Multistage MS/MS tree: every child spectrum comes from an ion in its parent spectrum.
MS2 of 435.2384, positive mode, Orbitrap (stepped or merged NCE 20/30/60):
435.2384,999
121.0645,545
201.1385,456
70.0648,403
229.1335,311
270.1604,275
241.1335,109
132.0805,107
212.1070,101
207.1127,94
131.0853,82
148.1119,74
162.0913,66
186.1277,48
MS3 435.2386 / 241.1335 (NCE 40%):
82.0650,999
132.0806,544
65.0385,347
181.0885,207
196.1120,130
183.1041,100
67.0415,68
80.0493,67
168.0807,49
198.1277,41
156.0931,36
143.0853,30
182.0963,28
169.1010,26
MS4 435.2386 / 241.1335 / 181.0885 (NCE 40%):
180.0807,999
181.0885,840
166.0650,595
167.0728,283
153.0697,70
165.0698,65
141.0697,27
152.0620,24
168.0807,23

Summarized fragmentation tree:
C25H31N4O3+, minus C10H14N2O2 gives C15H17N2O+, minus C2H6NO gives C13H11N+
adduct	[M+H]+
formula	C25H30N4O3
class	Organic acids and derivatives / Carboxylic acids and derivatives
smiles	Cc1ccc(C2=NC3(CCN(CC(=O)NCc4cccc(OC)c4)CC3)NC2=O)cc1C
